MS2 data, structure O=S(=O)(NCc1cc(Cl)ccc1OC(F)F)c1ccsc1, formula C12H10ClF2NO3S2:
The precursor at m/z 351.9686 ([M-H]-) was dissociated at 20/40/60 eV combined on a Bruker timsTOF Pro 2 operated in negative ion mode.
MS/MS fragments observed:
**over 30%** 161.969 [C4H4NO2S2-]	301.972 [C11H9ClNO3S2-]
**5 to 30%** 77.966 [NO2S-]	126.996 [C6H4ClO-]	146.958 [C4H3O2S2-]	351.969 [C12H9ClF2NO3S2-]
**up to 5%** 82.996 [C4H3S-]	97.000	98.008	267.966 [C8H5ClF2NO3S-]
Ion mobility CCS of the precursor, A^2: 166.1
